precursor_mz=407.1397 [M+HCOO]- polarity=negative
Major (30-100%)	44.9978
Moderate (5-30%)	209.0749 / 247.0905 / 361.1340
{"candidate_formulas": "C17H22N4O3S (+0.7 ppm), C16H24ClFN2O4 (+1.8 ppm), C13H26F3N2O2PS (+2.8 ppm), C12H17F3N8O2 (-3.2 ppm); 48 CHNOPSFCl formulas within 5 ppm", "formula": "C17H22N4O3S", "fragments": "361.1340 C17H21N4O3S-, 247.0905 C13H15N2OS-, 209.0749 C10H13N2OS-", "smiles": "CSCc1cccc(CNC(=O)NC2CCOC2c2nc(C)no2)c1", "instrument": "Orbitrap ID-X", "collision_energy": "NCE 20%"}
